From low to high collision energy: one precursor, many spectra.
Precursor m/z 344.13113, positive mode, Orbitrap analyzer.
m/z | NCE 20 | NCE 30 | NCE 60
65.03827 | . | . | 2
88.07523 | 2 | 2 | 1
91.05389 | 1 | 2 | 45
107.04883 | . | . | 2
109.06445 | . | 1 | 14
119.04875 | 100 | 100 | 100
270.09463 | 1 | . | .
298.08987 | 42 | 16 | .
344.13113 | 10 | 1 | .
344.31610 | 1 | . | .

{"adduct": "[M+H]+", "fragments": "298.08987 C17H16NO2S+, 119.04875 C8H7O+, 91.05389 C7H7+", "formula": "C19H21NO3S", "smiles": "CCOC(=O)c1c(NC(=O)c2cccc(C)c2)sc2c1CCCC2"}
